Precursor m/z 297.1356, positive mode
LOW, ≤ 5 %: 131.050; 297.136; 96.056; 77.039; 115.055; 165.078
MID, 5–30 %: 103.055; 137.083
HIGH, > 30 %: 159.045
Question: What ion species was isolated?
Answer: [M+H]+
Question: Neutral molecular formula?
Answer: C16H16N4O2
Question: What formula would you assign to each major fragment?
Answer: 159.045 C10H7O2+; 137.083 C6H9N4+; 103.055 C8H7+
Question: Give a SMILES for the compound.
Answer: Cc1c(C(=O)N2CCn3c(C)nnc3C2)oc2ccccc12
Question: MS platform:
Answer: Bruker timsTOF Pro 2
Question: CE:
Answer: 40 eV
Question: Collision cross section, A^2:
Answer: 173.3
